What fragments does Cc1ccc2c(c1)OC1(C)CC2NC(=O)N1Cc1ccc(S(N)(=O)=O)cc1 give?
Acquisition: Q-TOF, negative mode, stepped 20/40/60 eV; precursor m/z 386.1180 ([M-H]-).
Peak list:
STRONG, above 30% of base peak: 343.112 [C18H19N2O3S-]; 386.117 [C19H20N3O4S-]
MEDIUM, 5-30%: 107.049 [C7H7O-]; 181.008 [C7H5N2O2S-]
WEAK, below 5%: 186.090; 209.059; 292.075
